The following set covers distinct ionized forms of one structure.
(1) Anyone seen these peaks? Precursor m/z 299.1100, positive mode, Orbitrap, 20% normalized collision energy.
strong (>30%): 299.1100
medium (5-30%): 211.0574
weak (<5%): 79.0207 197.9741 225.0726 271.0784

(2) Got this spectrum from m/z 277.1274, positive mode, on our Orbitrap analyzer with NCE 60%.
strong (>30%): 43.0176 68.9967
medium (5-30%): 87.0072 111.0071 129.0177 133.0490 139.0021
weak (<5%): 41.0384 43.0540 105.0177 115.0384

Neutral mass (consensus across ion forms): 276.1208 from 299.1100 as [M+Na]+; 276.1201 from 277.1274 as [M+H]+
Formula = C12H20O7
Fragments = from the [M+H]+ precursor, 139.0021 C6H3O4+; 133.0490 C5H9O4+; 111.0071 C5H3O3+; 68.9967 C3HO2+; 43.0176 C2H3O+
Smiles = CCOC(=O)CC(O)(CC(=O)OCC)C(=O)OCC
Name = Triethyl
